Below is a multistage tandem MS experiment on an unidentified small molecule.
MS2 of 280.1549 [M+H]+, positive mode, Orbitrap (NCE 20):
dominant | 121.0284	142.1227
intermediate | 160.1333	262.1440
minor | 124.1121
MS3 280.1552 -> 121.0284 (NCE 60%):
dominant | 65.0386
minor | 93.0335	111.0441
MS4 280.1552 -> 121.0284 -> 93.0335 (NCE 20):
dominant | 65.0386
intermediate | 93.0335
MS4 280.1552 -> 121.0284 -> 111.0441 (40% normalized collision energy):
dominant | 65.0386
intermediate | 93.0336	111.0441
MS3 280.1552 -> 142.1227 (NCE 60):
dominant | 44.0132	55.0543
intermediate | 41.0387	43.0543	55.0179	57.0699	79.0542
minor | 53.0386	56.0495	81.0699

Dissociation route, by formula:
C15H22NO4+ -(C8H17NO2)-> C7H5O2+ -(CO)-> C6H5O+
C15H22NO4+ -(C7H6O3)-> C8H16NO+
1. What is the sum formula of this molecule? C15H21NO4
2. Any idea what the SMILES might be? O=C(O)CCCCCCCNC(=O)c1ccccc1O
3. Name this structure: Salcaprozic acid
